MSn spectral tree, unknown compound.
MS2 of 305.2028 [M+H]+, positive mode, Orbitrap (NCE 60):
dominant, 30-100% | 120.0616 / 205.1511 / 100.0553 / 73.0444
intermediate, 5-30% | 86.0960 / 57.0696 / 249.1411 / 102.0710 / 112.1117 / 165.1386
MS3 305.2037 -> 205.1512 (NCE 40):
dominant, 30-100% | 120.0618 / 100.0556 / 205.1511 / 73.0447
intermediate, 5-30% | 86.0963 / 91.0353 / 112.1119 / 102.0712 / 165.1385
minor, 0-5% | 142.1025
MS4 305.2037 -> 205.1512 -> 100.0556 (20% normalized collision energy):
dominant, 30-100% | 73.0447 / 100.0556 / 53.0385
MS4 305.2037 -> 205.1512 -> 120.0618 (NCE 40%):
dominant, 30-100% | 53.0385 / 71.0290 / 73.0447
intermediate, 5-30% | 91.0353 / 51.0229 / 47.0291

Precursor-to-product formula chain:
C15H27F2N2O2+ -(C5H8O2)-> C10H19F2N2+ -(C5H12FN)-> C5H7FN+
C15H27F2N2O2+ -(C5H8O2)-> C10H19F2N2+ -(C5H11N)-> C5H8F2N+
Elemental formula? C15H26F2N2O2
Which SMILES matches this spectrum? CC(C)(C)OC(=O)N1CCC(N2CCCCC2)C(F)(F)C1
